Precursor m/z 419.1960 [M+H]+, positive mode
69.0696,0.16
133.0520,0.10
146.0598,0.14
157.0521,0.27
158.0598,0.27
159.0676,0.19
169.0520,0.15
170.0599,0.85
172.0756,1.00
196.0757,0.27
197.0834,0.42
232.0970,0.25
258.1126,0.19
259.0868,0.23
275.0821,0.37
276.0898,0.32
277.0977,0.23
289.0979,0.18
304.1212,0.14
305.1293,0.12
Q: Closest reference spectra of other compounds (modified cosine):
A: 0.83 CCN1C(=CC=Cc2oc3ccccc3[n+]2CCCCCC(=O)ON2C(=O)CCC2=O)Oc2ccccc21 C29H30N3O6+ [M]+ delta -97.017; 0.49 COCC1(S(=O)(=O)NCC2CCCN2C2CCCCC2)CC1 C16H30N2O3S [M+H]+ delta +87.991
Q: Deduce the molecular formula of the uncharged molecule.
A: C25H26N2O4
Q: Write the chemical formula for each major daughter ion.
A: 276.0898 C17H12N2O2+, 275.0821 C17H11N2O2+, 197.0834 C13H11NO+, 196.0757 C13H10NO+, 172.0756 C11H10NO+, 170.0599 C11H8NO+, 158.0598 C10H8NO+, 157.0521 C10H7NO+
Q: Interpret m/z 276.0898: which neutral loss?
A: C8H15O2
Q: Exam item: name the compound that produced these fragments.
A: CY2
Q: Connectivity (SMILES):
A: c1ccc2c(c1)OC(=CC=Cc1oc3ccccc3[n+]1CCCCCC(=O)[O-])N2CC
Q: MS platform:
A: Orbitrap ID-X
Q: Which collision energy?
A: NCE 60
